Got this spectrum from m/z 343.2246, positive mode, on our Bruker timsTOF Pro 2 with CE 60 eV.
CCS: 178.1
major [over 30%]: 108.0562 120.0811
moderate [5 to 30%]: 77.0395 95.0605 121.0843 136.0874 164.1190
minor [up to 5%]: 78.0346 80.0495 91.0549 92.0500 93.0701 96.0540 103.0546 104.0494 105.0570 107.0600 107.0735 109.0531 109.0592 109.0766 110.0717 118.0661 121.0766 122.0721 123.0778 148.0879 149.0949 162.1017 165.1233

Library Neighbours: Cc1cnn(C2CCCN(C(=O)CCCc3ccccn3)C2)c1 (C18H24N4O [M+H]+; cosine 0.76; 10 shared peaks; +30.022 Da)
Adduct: [M+H]+
Neutral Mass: 342.2168
Candidate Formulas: C10H28ClFN10 (+0.7 ppm), C20H29F3O (+0.8 ppm), C18H26N6O (+1.5 ppm), C14H32ClFN4O2 (-7.2 ppm), C17H33F3OS (-9.1 ppm); 27 CHNOPSFCl formulas within 10 ppm
Formula: C18H26N6O
Groups: urea; pyridine; piperidine; pyrazole
Smiles: Cc1cnccc1CCNC(=O)NC1CCCN(c2cnn(C)c2)C1
Name: 1-[1-(1-methyl-1H-pyrazol-4-yl)piperidin-3-yl]-3-[2-(3-methylpyridin-4-yl)ethyl]urea
